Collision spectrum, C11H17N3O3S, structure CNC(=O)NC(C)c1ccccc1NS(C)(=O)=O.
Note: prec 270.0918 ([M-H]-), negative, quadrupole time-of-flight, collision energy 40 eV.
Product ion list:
**STRONG [30-100%]** 135.093 / 213.071
**MEDIUM [5-30%]** 63.963 / 76.971 / 78.987 / 92.051 / 134.085 / 198.048
CCS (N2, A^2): 160.1
